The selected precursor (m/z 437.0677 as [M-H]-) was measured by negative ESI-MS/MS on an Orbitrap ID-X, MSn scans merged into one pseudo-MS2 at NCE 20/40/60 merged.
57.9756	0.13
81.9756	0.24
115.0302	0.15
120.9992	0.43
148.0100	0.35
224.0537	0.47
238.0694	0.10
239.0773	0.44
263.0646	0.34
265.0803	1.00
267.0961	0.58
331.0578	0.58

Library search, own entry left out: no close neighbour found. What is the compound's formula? C19H22N2O4S3. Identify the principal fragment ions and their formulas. 331.0578 C16H15N2O2S2-; 148.0100 C7H4N2S-. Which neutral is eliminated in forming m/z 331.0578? C3H6O2S. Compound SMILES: CCCS(=O)(=O)c1nc2ccc(NS(=O)(=O)c3cc(C)c(C)cc3C)cc2s1. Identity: 2,4,5-TRIMETHYL-N-[2-(PROPANE-1-SULFONYL)-1,3-BENZOTHIAZOL-6-YL]BENZENE-1-SULFONAMIDE.
